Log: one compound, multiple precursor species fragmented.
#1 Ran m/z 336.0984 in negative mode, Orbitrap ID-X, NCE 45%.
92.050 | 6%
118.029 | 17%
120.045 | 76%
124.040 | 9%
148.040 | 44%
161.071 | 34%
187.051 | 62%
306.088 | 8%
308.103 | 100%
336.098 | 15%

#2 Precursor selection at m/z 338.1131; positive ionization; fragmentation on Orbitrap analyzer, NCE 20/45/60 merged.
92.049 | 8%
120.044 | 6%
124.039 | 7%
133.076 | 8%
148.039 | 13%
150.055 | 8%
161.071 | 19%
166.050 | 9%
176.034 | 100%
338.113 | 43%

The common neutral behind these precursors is 337.1057 from 336.0984 as [M-H]-, 337.1058 from 338.1131 as [M+H]+.
{"formula": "C18H15N3O4", "fragments": "from the [M-H]- precursor, 308.103 C17H14N3O3-, 187.051 C10H7N2O2-, 161.071 C9H9N2O-, 148.040 C8H6NO2-, 120.045 C7H6NO-", "smiles": "O=C1CCc2cc(NC(=O)c3ccc4c(c3)OCC(=O)N4)ccc2N1"}
